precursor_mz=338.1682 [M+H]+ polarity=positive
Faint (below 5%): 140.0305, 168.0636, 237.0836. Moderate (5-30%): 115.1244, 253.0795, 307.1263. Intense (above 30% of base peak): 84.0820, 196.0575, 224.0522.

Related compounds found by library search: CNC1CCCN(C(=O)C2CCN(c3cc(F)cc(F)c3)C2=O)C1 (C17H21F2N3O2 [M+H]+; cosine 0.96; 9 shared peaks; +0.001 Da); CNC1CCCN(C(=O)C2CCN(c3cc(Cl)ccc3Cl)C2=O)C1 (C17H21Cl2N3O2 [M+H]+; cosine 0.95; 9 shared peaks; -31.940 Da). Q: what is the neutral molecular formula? C17H21F2N3O2. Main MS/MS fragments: 224.0522 C11H8F2NO2+, 196.0575 C10H8F2NO+, 84.0820 C5H10N+. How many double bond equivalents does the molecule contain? 8. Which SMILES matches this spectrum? c1(F)cc(N2CCC(C(=O)N3CCCC(NC)C3)C2=O)ccc1F. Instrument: Bruker timsTOF Pro 2. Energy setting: 40 eV. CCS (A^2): 178.4.
